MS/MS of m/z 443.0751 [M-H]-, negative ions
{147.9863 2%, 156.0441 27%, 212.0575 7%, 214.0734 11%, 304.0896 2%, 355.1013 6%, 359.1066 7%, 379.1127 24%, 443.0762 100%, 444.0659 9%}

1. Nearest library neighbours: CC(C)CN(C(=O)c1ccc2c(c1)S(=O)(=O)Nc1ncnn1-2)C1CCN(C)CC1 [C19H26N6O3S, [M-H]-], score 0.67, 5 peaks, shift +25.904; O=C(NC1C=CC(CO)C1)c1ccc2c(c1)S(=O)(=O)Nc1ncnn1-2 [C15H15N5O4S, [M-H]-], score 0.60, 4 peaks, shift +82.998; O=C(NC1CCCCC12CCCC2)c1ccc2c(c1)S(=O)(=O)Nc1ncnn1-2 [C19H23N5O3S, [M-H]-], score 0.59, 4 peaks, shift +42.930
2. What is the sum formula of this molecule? C16H15F3N6O4S
3. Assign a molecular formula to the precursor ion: C16H14F3N6O4S-
4. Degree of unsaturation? 11
5. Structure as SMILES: CN(C(=O)c1ccc2c(c1)S(=O)(=O)Nc1ncnn1-2)C1CCN(CC(F)(F)F)C1=O
6. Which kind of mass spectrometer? Bruker timsTOF Pro 2
7. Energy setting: 20/40/60 eV combined
8. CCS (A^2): 196.0
